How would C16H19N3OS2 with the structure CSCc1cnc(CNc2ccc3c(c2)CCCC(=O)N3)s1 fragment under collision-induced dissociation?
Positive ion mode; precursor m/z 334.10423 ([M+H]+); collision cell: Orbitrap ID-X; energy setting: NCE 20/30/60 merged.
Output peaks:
major (over 30%) at m/z 228.11325; 176.09438; 158.00908; 115.97482.
moderate (5 to 30%) at m/z 334.10371; 286.10125; 177.10228; 175.08663; 147.09159; 132.08068; 121.07603; 111.01365.
